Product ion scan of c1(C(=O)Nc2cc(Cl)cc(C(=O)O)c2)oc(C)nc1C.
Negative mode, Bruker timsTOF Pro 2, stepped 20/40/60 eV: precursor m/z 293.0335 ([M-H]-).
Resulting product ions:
- MAJOR, 30-100%: 96.046 [C5H6NO-], 213.067 [C12H9N2O2-], 249.044 [C12H10ClN2O2-]
- MODERATE, 5-30%: 90.035 [C6H4N-], 293.033 [C13H10ClN2O4-]
- MINOR, 0-5%: 123.032, 126.012 [C6H5ClN-], 172.040
Collision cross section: 175.6
